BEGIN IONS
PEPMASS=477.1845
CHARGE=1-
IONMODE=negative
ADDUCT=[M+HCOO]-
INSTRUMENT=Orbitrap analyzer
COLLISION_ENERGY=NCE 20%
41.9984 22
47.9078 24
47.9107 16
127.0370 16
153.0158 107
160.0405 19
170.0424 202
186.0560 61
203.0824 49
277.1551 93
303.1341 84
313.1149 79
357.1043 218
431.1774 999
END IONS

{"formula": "C23H26F2N2O4", "name": "dapt", "smiles": "CC(NC(=O)Cc1cc(F)cc(F)c1)C(=O)NC(C(=O)OC(C)(C)C)c1ccccc1"}
